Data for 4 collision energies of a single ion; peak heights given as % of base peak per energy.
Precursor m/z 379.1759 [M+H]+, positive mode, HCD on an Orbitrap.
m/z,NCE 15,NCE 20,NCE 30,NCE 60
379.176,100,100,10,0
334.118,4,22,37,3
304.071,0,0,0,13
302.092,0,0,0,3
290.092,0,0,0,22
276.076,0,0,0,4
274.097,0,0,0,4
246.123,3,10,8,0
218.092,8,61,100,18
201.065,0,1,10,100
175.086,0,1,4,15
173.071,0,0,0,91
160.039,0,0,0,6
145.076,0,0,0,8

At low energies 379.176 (C21H23N4O3+) dominates the spectrum; 201.065 (C11H9N2O2+) does so at high energies.
- Which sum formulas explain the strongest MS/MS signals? 334.118 C19H16N3O3+, 246.123 C13H16N3O2+, 218.092 C11H12N3O2+, 201.065 C11H9N2O2+, 173.071 C10H9N2O+
- State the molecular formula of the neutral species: C21H22N4O3
- 2D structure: CCOc1ncc(C)c2c1C(c1ccc(C#N)cc1OC)C(C(N)=O)=C(C)N2
- What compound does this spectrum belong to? Finerenone
